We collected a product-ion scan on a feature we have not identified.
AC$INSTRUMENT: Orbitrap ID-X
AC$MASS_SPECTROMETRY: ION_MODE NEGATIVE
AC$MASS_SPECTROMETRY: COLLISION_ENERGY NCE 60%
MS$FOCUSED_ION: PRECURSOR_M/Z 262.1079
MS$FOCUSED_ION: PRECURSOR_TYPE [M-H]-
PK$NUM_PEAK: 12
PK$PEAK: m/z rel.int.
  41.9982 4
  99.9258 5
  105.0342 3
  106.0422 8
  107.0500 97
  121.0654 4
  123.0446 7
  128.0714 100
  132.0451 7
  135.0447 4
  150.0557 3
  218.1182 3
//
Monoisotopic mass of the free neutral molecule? 263.1158. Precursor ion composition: C14H16NO4-. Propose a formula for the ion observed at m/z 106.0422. C7H6O-. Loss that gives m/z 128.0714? C8H6O2. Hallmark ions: 41.9982 = cyanate. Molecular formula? C14H17NO4. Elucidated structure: Cc1ccc(O)c(C(=O)N2CCC(C(=O)O)CC2)c1.
